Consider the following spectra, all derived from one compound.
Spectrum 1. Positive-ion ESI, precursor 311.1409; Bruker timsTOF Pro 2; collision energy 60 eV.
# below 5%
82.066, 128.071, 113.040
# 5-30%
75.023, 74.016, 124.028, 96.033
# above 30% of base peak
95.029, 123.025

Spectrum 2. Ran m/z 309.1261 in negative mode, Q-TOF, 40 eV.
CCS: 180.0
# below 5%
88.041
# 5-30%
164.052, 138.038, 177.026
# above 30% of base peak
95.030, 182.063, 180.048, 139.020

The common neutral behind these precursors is 310.1336 from 311.1409 as [M+H]+, 310.1334 from 309.1261 as [M-H]-.
- Deduce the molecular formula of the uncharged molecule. C15H19FN2O4
- Assign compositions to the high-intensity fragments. from the [M-H]- precursor, 182.063 C9H9FNO2-, 180.048 C9H7FNO2-, 164.052 C9H7FNO-, 138.038 C7H5FNO-, 95.030 C6H4F-
- Annotated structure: C1CN(C(=O)c2ccc(F)cc2)CC(CN(C)CC(=O)O)O1
